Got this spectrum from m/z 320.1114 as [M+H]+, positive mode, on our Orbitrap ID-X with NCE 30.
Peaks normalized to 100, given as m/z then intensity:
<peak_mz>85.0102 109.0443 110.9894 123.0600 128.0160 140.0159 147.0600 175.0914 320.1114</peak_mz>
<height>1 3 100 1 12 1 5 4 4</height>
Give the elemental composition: C17H18FNO2S
Groups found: amide; benzene ring; thiophene; aryl fluoride
Identify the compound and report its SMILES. O=C(NCC1(c2ccc(F)cc2)CCOCC1)c1ccsc1
